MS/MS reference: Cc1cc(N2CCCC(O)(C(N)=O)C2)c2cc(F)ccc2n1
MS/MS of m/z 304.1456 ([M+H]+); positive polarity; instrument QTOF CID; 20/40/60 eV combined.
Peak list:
> 30 %	259.125	304.146
5–30 %	161.064	162.072	177.083	188.081	189.083	201.083	203.098
≤ 5 %	169.077	175.080	176.084	215.098	231.093	231.129
CCS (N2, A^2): 167.0
